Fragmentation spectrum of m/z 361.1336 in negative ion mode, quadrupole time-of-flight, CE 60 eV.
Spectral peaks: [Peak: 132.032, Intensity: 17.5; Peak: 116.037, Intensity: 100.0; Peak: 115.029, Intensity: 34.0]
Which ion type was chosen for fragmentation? [M-H]-
State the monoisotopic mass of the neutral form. 362.1413
Composition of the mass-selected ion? C17H21N4O3S-
MS2 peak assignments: 115.029 C7H3N2-
What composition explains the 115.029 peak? C7H3N2-
To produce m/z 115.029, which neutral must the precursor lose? C10H18N2O3S
Predicted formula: C17H22N4O3S
Index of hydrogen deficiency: 9
Which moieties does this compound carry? amide, sulfonamide, pyridine, pyrrolidine
Canonical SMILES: CC(=O)N(CC1CCCN1S(=O)(=O)c1c[nH]c2ncccc12)C1CC1
